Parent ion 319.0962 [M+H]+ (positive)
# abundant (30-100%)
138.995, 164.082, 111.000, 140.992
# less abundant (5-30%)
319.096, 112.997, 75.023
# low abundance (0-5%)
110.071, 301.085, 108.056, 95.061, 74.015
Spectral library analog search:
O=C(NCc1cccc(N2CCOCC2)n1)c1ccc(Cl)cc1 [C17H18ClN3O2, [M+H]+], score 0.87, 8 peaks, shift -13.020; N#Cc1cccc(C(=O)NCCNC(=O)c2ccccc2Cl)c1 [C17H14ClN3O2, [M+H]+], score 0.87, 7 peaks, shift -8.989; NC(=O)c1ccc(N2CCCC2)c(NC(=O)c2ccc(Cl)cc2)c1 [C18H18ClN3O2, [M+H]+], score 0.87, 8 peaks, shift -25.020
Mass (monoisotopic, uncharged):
318.0884
Deduce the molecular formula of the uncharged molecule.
C15H15ClN4O2
Formula, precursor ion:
C15H16ClN4O2+
Which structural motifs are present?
amide, lactam, benzene ring, pyrazole, aryl chloride
Q: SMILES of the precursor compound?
Cn1cc(N2CCC(NC(=O)c3ccccc3Cl)C2=O)cn1
Instrument:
Bruker timsTOF Pro 2
Energy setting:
20/40/60 eV combined
CCS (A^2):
171.8
